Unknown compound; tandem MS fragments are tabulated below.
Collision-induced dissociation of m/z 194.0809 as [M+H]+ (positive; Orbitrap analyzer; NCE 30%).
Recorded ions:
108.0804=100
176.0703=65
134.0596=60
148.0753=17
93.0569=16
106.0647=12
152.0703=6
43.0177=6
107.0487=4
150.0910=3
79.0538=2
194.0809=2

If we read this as [M+H]+, the neutral should be 194.0809 - 1.0073 = 193.0736 Da.
Q: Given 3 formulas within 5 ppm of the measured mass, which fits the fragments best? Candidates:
C8H13F2NS -0.3 ppm, 40%
C10H11NO3 -1.4 ppm, 100%
C5H12ClN5O +3.0 ppm, 25%
The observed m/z 176.0703 matches C10H10NO2+, which is contained in C10H11NO3 and absent from C8H13F2NS.
We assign C10H11NO3, which fits the MS/MS peaks best (-1.4 ppm; RDBE = 6).
Peak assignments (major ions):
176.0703 C10H10NO2+, loss of water (H2O)
152.0703 C8H10NO2+, loss of ketene (C2H2O)
148.0753 C9H10NO+, loss of formic acid (or H2O + CO) (CH2O2)
134.0596 C8H8NO+, loss of C2H4O2
108.0804 C7H10N+, loss of C3H2O3
107.0487 C7H7O+, loss of C3H5NO2
106.0647 C7H8N+, loss of C3H4O3
93.0569 C6H7N+, loss of C4H5O3
43.0177 C2H3O+, loss of C8H9NO2
The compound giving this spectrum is 3-ACETAMIDO-2-METHYLBENZOIC ACID, C10H11NO3, SMILES CC(=O)Nc1cccc(C(=O)O)c1C.
